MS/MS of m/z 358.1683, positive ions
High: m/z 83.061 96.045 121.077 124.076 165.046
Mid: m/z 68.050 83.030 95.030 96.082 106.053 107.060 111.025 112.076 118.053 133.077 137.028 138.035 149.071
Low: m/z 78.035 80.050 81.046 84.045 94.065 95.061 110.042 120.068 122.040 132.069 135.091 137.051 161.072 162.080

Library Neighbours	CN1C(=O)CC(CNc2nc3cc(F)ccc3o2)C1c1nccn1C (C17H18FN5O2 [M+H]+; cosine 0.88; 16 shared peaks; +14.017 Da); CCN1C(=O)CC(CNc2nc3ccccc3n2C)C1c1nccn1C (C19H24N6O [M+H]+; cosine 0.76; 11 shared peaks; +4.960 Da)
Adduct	[M+H]+
Formula	C18H20FN5O2
Smiles	CCN1C(=O)CC(CNc2nc3cc(F)ccc3o2)C1c1nccn1C
Name	(4S,5R)-1-ethyl-4-{[(5-fluoro-1,3-benzoxazol-2-yl)amino]methyl}-5-(1-methyl-1H-imidazol-2-yl)pyrrolidin-2-one
Instrument	Bruker timsTOF Pro 2
Collision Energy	60 eV
Ccs	182.6
